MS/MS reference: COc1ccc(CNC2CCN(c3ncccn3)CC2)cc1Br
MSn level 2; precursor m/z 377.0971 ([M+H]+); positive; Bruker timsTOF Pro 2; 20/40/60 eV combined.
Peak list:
[198.9758, 100.0%];
[105.0340, 7.3%];
[77.0391, 8.7%]
